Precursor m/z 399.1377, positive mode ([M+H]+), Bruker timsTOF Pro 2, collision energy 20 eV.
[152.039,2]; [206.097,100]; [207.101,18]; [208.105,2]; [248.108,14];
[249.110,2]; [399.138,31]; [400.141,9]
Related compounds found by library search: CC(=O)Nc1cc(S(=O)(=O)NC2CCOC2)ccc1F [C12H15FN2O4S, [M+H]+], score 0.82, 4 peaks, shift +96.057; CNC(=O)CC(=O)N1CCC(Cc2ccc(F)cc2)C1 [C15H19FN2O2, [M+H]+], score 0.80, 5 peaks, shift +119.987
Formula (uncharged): C21H22N2O4S
Annotated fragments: 248.108 C17H14NO+, 206.097 C15H12N+
Structural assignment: O=C(CCc1c(-c2ccccc2)[nH]c2ccccc12)NC1CS(=O)(=O)CC1O
Library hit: rac-N-[(3R,4R)-4-hydroxy-1,1-dioxo-1lambda6-thiolan-3-yl]-3-(2-phenyl-1H-indol-3-yl)propanamide
